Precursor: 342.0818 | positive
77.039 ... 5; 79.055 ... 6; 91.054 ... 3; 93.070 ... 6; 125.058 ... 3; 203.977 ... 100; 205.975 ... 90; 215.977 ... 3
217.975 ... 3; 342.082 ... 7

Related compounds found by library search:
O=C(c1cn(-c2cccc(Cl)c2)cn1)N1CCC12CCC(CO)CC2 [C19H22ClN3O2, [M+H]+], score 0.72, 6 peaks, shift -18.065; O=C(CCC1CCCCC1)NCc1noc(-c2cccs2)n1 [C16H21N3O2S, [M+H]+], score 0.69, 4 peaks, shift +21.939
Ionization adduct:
[M+H]+
exact_mass_neutral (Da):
341.0739
Formula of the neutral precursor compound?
C14H20BrN3O2
Identify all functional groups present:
alcohol, aryl bromide
Q: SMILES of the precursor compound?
Cn1ncc(NCC2(CO)CC3(CCC3)C2)c(Br)c1=O
MS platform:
Bruker timsTOF Pro 2
Energy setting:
40 eV
Collision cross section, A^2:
170.8
